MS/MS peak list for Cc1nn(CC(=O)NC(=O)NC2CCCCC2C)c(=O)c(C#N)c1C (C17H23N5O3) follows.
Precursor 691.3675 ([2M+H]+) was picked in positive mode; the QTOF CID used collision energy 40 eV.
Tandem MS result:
30-100% at m/z 190.062 [C9H8N3O2+] / 207.088 [C9H11N4O2+].
5-30% at m/z 162.067 [C8H8N3O+] / 233.068 [C10H9N4O3+] / 250.094 [C10H12N5O3+] / 346.188 [C17H24N5O3+].
Collision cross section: 260.0
